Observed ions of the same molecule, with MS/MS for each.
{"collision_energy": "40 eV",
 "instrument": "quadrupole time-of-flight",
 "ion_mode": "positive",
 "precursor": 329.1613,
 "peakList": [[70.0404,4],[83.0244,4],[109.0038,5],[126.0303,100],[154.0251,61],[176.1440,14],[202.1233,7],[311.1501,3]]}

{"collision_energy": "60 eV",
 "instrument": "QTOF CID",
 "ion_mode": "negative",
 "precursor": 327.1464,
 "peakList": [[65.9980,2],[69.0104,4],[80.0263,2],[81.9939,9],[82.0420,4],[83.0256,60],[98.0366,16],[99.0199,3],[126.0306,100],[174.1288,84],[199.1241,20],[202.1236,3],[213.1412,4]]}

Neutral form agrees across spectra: 328.1540 from 329.1613 as [M+H]+; 328.1537 from 327.1464 as [M-H]-.
Formula:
C17H20N4O3
Which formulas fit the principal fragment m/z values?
from the [M-H]- precursor, 174.1288 C12H16N-, 126.0306 C4H4N3O2-, 98.0366 C3H4N3O-, 83.0256 C3H3N2O-, 82.0420 C3H4N3-
Suggested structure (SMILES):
Nc1c(C(=O)Nc2cccc(C3CCCCC3)c2)[nH]c(=O)[nH]c1=O
